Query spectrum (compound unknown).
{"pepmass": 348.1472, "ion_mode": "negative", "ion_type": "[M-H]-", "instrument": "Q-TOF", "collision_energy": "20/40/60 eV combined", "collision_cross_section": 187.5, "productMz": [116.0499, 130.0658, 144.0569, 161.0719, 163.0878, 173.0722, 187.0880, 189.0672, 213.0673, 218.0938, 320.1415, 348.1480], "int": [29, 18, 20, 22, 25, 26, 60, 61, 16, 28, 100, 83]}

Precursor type [M-H]-; M(neutral) = 348.1472 + 1.0073 = 349.1545 Da.
Mass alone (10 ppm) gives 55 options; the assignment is C19H19N5O2, error +1.7 ppm, RDBE 13.
Consistent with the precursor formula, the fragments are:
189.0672 C10H9N2O2-, loss of C9H9N3
187.0880 C11H11N2O-, loss of C8H7N3O
173.0722 C10H9N2O-, loss of C9H9N3O
163.0878 C9H11N2O-, loss of C10H7N3O
116.0499 C8H6N-, loss of C11H12N4O2
Here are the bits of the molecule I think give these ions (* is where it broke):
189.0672 *C(=O)NCC(=O)NCc1ccccc1
163.0878 *NCC(=O)NCc1ccccc1
The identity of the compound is O=C(CNC(=O)Cn1cc(-c2ccccc2)nn1)NCc1ccccc1, formula C19H19N5O2.
